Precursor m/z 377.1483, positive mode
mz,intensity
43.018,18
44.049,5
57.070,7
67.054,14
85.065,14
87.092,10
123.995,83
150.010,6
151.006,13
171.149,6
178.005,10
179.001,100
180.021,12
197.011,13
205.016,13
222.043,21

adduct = [M+H]+
neutral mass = 376.1415
candidate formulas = C12H26F2N4O3S2 (-1.1 ppm), C17H21ClN6O2 (-1.1 ppm), C13H30FN2O3PS2 (-2.5 ppm); 59 CHNOPSFCl formulas within 5 ppm
formula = C17H21ClN6O2
name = 1-[5-chloro-2-(1H-1,2,3,4-tetrazol-1-yl)benzoyl]-4-[(oxolan-2-yl)methyl]piperazine
smiles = O=C(c1cc(Cl)ccc1-n1cnnn1)N1CCN(CC2CCCO2)CC1
instrument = Orbitrap ID-X
collision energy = NCE 60%
